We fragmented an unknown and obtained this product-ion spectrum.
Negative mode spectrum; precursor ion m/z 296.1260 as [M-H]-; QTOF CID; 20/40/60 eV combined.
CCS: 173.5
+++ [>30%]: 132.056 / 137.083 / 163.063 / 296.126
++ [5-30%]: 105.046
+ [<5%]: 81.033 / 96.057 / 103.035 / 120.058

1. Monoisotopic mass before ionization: 297.1338
2. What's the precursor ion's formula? C14H14N7O-
3. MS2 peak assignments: 163.063 C7H7N4O-, 137.083 C6H9N4-, 132.056 C7H6N3-, 105.046 C6H5N2-, 81.033 C5H5O-
4. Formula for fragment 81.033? C5H5O-
5. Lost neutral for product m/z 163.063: C7H7N3
6. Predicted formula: C14H15N7O
7. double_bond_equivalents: 11
8. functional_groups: urea; pyridine; pyrazole
9. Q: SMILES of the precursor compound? O=C(Nc1cnn2ccccc12)NC1CCc2ncnn2C1
10. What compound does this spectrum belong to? 1-{pyrazolo[1,5-a]pyridin-3-yl}-3-{5H,6H,7H,8H-[1,2,4]triazolo[1,5-a]pyridin-6-yl}urea
